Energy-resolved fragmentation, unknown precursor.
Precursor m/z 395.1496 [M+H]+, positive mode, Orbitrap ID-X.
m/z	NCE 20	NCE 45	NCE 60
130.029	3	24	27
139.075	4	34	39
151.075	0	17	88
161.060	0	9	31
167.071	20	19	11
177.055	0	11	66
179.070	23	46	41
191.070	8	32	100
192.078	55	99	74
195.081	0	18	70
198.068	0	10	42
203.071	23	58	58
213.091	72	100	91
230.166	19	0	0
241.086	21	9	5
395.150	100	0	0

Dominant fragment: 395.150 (C23H23O6+) at low energy, 191.070 (C11H11O3+) at high energy.
Question: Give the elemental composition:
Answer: C23H22O6
Question: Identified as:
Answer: Deguelin
Question: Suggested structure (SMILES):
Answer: O1c2c(ccc3c2C=CC(C)(C)O3)C(=O)C2c3cc(OC)c(OC)cc3OCC12
Question: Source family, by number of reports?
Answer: Fabaceae
